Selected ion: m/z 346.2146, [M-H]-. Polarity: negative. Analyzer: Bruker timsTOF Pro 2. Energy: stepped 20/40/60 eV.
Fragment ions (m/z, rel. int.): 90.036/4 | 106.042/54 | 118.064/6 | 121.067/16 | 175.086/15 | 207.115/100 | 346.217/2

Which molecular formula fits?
C19H29N3O3
Tentative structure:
C1CC(NC(=O)NCC(=O)NCCc2ccccc2OC)CCC1C
